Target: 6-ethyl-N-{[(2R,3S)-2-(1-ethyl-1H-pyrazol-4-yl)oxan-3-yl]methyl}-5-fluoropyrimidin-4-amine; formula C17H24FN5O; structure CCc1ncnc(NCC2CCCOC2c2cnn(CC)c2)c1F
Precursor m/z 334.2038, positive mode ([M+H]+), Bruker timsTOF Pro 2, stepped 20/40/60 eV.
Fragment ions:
+++ (> 30 %) | 181.1340 [C10H17N2O+] / 154.0779 [C7H9FN3+]
++ (5–30 %) | 334.2040 [C17H25FN5O+] / 193.1339 [C11H17N2O+] / 139.0543 / 112.0434 [C5H5FN2+] / 109.0764 [C6H9N2+]
+ (≤ 5 %) | 149.1076 [C9H13N2+] / 135.0920 [C8H11N2+] / 91.0543 / 81.0448 [C4H5N2+]
CCS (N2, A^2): 177.9
